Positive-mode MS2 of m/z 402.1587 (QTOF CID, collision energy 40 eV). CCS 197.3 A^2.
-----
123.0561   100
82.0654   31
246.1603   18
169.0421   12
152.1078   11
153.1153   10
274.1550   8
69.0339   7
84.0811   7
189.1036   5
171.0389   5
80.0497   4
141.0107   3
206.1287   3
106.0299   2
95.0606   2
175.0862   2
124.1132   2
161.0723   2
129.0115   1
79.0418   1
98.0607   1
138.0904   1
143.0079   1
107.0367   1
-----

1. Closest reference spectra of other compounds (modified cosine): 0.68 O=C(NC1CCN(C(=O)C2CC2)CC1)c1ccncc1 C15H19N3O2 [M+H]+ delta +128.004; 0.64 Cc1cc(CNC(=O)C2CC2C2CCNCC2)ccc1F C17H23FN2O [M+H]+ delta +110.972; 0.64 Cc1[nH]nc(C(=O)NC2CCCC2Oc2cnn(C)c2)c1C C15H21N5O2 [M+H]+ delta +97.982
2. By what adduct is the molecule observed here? [M+H]+
3. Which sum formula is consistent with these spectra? C21H24ClN3O3
4. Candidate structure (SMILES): CC(C)(Oc1ccc(Cl)cc1)C(=O)N1CCC(NC(=O)c2ccncc2)CC1
